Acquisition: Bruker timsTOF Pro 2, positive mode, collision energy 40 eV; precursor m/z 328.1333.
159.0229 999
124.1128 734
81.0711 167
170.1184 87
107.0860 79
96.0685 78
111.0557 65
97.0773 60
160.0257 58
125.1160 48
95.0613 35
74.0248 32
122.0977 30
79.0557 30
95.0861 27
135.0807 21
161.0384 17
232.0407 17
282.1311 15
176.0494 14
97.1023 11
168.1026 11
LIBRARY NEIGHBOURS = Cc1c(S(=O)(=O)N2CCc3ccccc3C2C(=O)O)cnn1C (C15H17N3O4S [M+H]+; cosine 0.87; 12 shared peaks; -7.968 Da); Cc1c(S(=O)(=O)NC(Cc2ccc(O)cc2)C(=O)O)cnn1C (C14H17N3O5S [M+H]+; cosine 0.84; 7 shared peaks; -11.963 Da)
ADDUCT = [M+H]+
CANDIDATE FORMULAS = C14H21N3O4S (+2.3 ppm), C13H23ClFNO5 (+3.5 ppm), C11H19F2N3O6 (+5.6 ppm), C14H18FN3O5 (+9.1 ppm); 49 CHNOPSFCl formulas within 10 ppm
FORMULA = C14H21N3O4S
PRECURSOR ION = C14H22N3O4S+
FRAGMENTS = 170.1184 C9H16NO2+; 124.1128 C8H14N+; 107.0860 C8H11+; 97.0773 C5H9N2+; 96.0685 C5H8N2+; 95.0613 C5H7N2+; 81.0711 C6H9+; 74.0248 C2H4NO2+
SMILES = Cc1n[nH]c(C)c1S(=O)(=O)N1C(C(=O)O)CC2CCCCC21
